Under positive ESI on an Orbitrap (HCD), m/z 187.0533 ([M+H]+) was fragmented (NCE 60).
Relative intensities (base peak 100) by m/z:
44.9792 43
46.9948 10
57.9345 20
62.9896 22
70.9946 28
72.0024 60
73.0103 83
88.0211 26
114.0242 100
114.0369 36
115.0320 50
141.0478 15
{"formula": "C7H10N2O2S", "groups": "carboxylic acid; aniline nitrogen; thiazole", "smiles": "Cc1csc(NC(C)C(=O)O)n1", "name": "2-[(4-methyl-1,3-thiazol-2-yl)amino]propanoic acid"}
